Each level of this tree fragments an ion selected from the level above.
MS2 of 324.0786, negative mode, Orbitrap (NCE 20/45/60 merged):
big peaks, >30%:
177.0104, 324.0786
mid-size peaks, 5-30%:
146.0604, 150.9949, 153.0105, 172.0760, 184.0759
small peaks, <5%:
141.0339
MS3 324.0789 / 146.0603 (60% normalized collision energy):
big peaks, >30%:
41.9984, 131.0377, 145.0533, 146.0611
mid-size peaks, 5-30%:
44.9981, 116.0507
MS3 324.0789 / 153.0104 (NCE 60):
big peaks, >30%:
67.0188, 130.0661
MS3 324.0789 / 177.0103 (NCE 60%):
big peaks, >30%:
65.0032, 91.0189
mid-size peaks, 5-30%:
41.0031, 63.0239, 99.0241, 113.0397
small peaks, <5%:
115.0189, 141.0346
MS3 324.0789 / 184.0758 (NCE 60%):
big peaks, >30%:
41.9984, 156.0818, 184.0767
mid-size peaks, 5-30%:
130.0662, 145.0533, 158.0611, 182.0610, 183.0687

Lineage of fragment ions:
C19H15ClNO2-, minus C10H7ClO gives C9H8NO-
C19H15ClNO2-, minus C11H9NO gives C8H6ClO-
C19H15ClNO2-, minus C9H9NO gives C10H6ClO-
C19H15ClNO2-, minus C7H5ClO gives C12H10NO-
Question: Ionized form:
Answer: [M-H]-
Question: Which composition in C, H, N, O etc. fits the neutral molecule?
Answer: C19H16ClNO2
Question: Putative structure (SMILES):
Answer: O1C=CC(C(=O)Nc2c(C)cccc2C)=Cc2cc(Cl)ccc21
